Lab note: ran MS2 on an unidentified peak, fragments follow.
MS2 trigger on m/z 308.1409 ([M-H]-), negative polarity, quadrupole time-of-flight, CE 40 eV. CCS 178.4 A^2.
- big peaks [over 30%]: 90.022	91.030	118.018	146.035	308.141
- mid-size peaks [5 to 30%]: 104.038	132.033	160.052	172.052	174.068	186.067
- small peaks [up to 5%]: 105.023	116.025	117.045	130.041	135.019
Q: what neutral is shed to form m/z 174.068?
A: C9H10O
Q: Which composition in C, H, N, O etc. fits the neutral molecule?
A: C18H19N3O2
Q: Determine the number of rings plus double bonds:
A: 11
Q: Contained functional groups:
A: amide, nitrile, benzene ring, morpholine
Q: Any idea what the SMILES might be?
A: N#Cc1cc(C(=O)N2CCOC(CCc3ccccc3)C2)c[nH]1
Q: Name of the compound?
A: 4-[2-(2-phenylethyl)morpholine-4-carbonyl]-1H-pyrrole-2-carbonitrile
